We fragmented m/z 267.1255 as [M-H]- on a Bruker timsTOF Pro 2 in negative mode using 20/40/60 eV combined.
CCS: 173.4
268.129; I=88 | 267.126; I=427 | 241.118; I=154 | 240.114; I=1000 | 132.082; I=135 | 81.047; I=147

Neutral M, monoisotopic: 268.1324. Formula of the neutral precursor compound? C15H16N4O. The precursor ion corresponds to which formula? C15H15N4O-. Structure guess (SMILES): Cn1cc(C(=O)Nc2ccc(C(C)(C)C#N)cc2)cn1.
